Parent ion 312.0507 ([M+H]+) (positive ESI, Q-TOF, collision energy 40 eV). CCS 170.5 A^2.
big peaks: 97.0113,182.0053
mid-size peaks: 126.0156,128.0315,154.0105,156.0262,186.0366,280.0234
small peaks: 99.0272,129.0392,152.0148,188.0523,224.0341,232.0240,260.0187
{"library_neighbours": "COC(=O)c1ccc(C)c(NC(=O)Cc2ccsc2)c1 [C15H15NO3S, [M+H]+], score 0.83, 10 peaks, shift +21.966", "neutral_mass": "311.0428", "formula": "C14H11F2NO3S", "precursor_ion": "C14H12F2NO3S+", "fragments": "280.0234 C13H8F2NO2S+, 186.0366 C8H6F2NO2+, 182.0053 C8H2F2NO2+, 156.0262 C7H4F2NO+, 128.0315 C6H4F2N+", "neutral_losses": "CH4O (methanol) to 280.0234", "smiles": "COC(=O)c1cc(NC(=O)Cc2ccsc2)c(F)cc1F"}
